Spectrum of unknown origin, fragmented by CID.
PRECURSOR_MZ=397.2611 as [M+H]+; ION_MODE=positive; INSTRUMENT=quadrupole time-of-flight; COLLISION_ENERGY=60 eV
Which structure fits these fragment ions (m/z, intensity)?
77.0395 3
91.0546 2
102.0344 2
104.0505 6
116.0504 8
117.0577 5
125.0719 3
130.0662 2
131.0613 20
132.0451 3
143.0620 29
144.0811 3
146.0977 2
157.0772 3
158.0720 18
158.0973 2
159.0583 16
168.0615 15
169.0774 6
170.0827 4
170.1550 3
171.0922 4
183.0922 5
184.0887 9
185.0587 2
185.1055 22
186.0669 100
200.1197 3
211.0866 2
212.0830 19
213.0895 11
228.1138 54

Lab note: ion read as [M+H]+, so M = 397.2611 - 1.0073 = 396.2538 Da.
Within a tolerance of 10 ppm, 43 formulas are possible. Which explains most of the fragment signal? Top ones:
C23H32N4O2 +3.3 ppm, 92%
C13H30F2N10O2 +4.3 ppm, 48%
C15H36N6O4S +4.9 ppm, 57%
C16H29FN10O +7.2 ppm, 50%
C16H37FN6S2 +8.3 ppm, 51%
The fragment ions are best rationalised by C23H32N4O2 (delta +3.3 ppm, RDBE 10).
Interpretation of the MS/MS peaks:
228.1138 C13H14N3O+, loss of C10H19NO
212.0830 C12H10N3O+, loss of C11H23NO
186.0669 C10H8N3O+, loss of C13H25NO
184.0887 C11H10N3+, loss of C12H23NO2
169.0774 C11H9N2+, loss of C12H24N2O2
158.0720 C9H8N3+, loss of C14H25NO2
143.0620 C9H7N2+, loss of C14H26N2O2
Match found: C23H32N4O2 / CC(C)c1c(NC(=O)N2CCCC(C3CCCCO3)C2)cnn1-c1ccccc1
